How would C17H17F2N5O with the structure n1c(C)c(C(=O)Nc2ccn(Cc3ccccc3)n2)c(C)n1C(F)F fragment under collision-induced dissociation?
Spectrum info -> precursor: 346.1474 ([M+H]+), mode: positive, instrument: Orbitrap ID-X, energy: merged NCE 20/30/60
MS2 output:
strong (>30%): 91.0539 [C7H7+] 346.1472 [C17H18F2N5O+]
medium (5-30%): 173.0521 [C7H7F2N2O+] 328.1369 [C17H16F2N5+]
weak (<5%): 65.0383 123.0549 [C6H7N2O+] 147.0727 [C6H9F2N2+] 326.1411 [C17H17FN5O+]
